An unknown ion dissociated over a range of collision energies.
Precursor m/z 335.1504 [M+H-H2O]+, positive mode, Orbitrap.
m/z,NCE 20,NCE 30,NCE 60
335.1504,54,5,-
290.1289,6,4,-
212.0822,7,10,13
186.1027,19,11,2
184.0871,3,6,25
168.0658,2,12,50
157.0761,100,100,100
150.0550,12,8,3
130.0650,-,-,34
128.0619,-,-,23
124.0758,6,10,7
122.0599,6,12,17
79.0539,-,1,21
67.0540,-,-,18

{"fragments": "212.0822 C12H10N3O+; 186.1027 C11H12N3+; 184.0871 C11H10N3+; 157.0761 C10H9N2+; 150.0550 C8H8NO2+; 124.0758 C7H10NO+; 122.0599 C7H8NO+; 79.0539 C6H7+", "formula": "C19H20N4O3", "smiles": "O=C(NCC(O)c1ccc(-n2cccn2)cc1)c1noc2c1CCCC2"}
